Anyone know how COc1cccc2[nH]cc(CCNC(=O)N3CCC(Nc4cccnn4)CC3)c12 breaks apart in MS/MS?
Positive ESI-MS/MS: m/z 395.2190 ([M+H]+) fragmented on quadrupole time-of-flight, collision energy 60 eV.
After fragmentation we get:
67.0550	4
82.0654	6
84.0812	28
96.0563	100
108.0560	11
115.0549	8
117.0579	3
117.0707	10
118.0661	3
120.0558	3
122.0349	16
130.0658	10
131.0732	9
134.0716	30
143.0730	14
144.0809	17
159.0682	64
162.1030	9
174.0914	40
205.1091	19
